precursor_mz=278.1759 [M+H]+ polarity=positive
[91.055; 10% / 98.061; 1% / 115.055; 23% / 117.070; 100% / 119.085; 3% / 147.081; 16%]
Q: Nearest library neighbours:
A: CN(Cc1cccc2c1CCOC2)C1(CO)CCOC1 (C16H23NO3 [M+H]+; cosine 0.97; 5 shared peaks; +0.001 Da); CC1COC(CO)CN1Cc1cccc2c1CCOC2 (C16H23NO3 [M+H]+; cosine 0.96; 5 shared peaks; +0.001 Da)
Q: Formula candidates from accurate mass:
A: C16H23NO3 (+3.0 ppm), C14H20FN5 (-6.0 ppm), C10H24N5O2P (+6.7 ppm); 9 CHNOPSFCl formulas within 10 ppm
Q: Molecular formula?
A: C16H23NO3
Q: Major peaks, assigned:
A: 147.081 C10H11O+; 117.070 C9H9+; 115.055 C9H7+
Q: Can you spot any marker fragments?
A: 91.055 = benzyl/tropylium
Q: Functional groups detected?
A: alcohol; methoxy; tertiary amine; benzene ring; pyrrolidine
Q: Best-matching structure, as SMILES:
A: COC1CC(CO)N(Cc2cccc3c2CCOC3)C1
Q: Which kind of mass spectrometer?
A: Bruker timsTOF Pro 2
Q: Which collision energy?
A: 40 eV
Q: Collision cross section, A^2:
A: 163.8
